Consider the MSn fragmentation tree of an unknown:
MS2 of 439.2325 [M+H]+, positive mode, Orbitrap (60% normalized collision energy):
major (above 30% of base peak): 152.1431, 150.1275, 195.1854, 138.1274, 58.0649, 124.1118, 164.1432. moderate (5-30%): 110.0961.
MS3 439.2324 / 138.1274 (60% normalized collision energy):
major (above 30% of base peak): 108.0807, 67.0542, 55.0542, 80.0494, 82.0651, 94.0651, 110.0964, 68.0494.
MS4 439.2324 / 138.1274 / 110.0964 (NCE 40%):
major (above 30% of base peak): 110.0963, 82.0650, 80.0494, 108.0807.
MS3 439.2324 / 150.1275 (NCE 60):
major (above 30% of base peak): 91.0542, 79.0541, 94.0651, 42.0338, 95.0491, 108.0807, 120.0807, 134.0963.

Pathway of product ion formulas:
C22H30F3N4O2+, minus C13H14F3N3O2 gives C9H16N+, minus C2H4 gives C7H12N+
C22H30F3N4O2+, minus C12H14F3N3O2 gives C10H16N+
FORMULA	C22H29F3N4O2
SMILES	C(F)(F)(F)c1ccc2c(c1)NC(=O)CN2C(=O)C(C)N1CCCC2(CCN(C)CC2)C1
